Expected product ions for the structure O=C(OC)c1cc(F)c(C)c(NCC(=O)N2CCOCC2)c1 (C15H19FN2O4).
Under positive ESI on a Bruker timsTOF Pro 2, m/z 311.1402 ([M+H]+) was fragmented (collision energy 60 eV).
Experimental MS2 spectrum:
83.0290 29
88.0757 3
89.0385 6
100.0759 4
109.0451 100
116.0500 7
134.0403 26
136.0560 32
137.0402 17
138.0721 4
148.0563 2
151.0431 3
164.0510 86
166.0626 2
